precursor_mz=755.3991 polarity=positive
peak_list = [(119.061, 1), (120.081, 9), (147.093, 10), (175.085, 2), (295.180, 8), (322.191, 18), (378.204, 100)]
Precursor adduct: [2M+H]+. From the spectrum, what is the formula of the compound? C20H23N7O. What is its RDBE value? 13. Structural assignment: Cc1cccc2c1N(C(=O)C1CCN(c3ccc4nnnn4n3)CC1)CCC2. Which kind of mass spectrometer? Bruker timsTOF Pro 2. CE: 20/40/60 eV combined. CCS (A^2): 285.0.
